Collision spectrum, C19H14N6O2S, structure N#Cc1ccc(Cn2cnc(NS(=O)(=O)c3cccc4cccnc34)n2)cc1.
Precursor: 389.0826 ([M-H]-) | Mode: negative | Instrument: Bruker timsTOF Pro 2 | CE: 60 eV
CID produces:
- 30-100%: 128.050; 144.045; 208.063; 244.019; 272.025 [C11H6N5O2S-]
- 5-30%: 66.010 [C2N3-]; 116.049 [C8H6N-]; 141.045; 168.057 [C10H6N3-]; 180.056; 182.059; 192.012 [C9H6NO2S-]; 196.052; 232.019
- 0-5%: 143.062 [C9H7N2-]; 153.044
CCS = 190.3
